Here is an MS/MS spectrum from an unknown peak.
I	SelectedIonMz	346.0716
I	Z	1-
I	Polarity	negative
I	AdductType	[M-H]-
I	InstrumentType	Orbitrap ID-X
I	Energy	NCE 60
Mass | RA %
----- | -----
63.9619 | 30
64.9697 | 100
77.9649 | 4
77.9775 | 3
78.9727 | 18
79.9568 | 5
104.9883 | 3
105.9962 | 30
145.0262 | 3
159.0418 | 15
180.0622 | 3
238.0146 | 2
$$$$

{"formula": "C15H16F3NO3S", "smiles": "CC(Cc1ccco1)NS(=O)(=O)Cc1ccc(C(F)(F)F)cc1"}
